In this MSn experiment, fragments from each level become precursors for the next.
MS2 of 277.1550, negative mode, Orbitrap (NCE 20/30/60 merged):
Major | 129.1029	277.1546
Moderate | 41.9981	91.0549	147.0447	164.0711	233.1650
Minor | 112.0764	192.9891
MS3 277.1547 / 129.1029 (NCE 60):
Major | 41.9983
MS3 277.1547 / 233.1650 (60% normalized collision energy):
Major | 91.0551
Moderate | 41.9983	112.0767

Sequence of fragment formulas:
C15H21N2O3-, minus C9H8O2 gives C6H13N2O-
C15H21N2O3-, minus CO2 gives C14H21N2O-
1. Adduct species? [M-H]-
2. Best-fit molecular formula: C15H22N2O3
3. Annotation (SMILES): O=C(O)C(Cc1ccccc1)NC(=O)C(N)CC(C)C
4. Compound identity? H-leu-phe-oh
